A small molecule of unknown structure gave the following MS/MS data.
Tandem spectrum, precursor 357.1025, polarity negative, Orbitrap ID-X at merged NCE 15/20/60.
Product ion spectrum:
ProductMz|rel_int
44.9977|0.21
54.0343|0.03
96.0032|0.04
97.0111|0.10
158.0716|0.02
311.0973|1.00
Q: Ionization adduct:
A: [M+HCOO]-
Q: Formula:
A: C16H16N4OS
Q: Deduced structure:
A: Cn1nc(-c2ccncc2)cc1CNC(=O)Cc1cccs1
